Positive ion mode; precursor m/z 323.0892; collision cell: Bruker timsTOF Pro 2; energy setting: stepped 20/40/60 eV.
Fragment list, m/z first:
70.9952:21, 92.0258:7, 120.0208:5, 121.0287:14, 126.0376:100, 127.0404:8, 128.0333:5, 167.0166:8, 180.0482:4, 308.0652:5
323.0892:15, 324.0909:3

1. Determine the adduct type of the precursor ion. [M+H]+
2. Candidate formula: C15H18N2O2S2
3. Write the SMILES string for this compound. CCc1nc(CN(C)C(=O)c2ccc(S(C)=O)cc2)cs1
